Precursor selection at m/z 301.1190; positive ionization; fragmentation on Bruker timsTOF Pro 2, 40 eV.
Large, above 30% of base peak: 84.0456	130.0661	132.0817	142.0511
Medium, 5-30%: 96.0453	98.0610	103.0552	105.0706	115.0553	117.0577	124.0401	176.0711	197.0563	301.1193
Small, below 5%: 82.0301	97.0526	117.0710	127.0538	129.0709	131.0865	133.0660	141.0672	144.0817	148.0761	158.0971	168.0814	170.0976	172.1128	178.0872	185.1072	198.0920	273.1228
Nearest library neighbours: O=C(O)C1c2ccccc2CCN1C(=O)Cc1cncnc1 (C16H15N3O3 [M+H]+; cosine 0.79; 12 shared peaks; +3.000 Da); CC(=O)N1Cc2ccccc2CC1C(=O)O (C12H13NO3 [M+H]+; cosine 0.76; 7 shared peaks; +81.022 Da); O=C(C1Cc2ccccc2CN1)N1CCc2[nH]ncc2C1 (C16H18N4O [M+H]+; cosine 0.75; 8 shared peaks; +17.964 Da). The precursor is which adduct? [M+H]+. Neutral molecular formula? C16H16N2O4. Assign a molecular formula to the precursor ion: C16H17N2O4+. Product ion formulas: 132.0817 C9H10N+, 130.0661 C9H8N+, 124.0401 C6H6NO2+, 98.0610 C5H8NO+, 84.0456 C4H6NO+. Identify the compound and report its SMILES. Cc1nc(C)c(C(=O)N2Cc3ccccc3CC2C(=O)O)o1.
